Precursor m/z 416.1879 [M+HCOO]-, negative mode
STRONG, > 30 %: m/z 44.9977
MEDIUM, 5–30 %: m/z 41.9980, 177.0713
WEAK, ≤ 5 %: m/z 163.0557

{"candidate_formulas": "C22H26FNO3 (+0.1 ppm), C15H34NO5PS (+0.4 ppm), C19H31Cl2N3 (+0.5 ppm), C16H32Cl2FN3O (-2.6 ppm); 27 CHNOPSFCl formulas within 5 ppm", "formula": "C22H26FNO3", "fragments": "41.9980 CNO-", "smiles": "Cc1cc(C)cc(C(O)CNC(=O)C2(c3ccc(F)cc3)CCOCC2)c1", "instrument": "Orbitrap ID-X", "collision_energy": "NCE 60"}
